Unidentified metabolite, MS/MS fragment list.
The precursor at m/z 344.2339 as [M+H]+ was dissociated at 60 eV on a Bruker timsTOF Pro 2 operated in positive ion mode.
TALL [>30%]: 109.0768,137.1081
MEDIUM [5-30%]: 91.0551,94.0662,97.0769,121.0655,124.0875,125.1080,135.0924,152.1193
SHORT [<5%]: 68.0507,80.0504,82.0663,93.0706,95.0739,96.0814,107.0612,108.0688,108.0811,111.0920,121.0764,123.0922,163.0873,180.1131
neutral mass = 343.2260
precursor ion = C20H30N3O2+
diagnostic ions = 91.0551 = benzyl/tropylium
formula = C20H29N3O2
rdbe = 8
smiles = CCn1nc(C)c(CNC(=O)C(C)(C)Cc2ccccc2OC)c1C
